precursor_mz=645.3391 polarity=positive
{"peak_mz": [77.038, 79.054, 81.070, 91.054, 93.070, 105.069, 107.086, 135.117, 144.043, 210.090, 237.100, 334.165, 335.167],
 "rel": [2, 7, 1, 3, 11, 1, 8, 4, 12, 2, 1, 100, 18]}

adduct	[2M+Na]+
formula	C17H21N5O
groups	amide, benzene ring
smiles	C=C(C)Cn1nnc(C2(NC(=O)c3ccccc3)CCCC2)n1
instrument	Bruker timsTOF Pro 2
collision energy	60 eV
ccs	260.7
